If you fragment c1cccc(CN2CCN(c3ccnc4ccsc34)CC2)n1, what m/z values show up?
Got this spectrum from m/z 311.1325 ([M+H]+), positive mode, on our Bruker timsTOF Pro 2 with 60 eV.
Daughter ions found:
163.0332 (1.00)
149.0299 (0.52)
135.0145 (0.44)
177.0490 (0.40)
150.0353 (0.36)
136.0226 (0.31)
92.0500 (0.24)
